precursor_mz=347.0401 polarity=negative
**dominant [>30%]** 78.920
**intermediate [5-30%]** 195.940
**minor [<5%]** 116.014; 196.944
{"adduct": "[M-H]-", "neutral_mass": "348.0473", "formula": "C16H17BrN2O2", "precursor_ion": "C16H16BrN2O2-", "smiles": "O=C(NCc1nc2cc(Br)ccc2o1)C(C1CC1)C1CC1", "instrument": "Bruker timsTOF Pro 2", "collision_energy": "60 eV", "ccs": "178.8"}
